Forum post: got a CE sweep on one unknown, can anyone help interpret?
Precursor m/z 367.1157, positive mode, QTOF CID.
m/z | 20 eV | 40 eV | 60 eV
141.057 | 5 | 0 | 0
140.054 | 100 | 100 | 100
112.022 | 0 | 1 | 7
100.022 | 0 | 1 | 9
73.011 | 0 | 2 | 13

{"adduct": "[M+H]+", "formula": "C17H22N2O3S2", "smiles": "Cc1csc(C(C)(C)NS(=O)(=O)c2cccc3c2OC(C)(C)C3)n1", "name": "2,2-dimethyl-N-[2-(4-methyl-1,3-thiazol-2-yl)propan-2-yl]-2,3-dihydro-1-benzofuran-7-sulfonamide"}
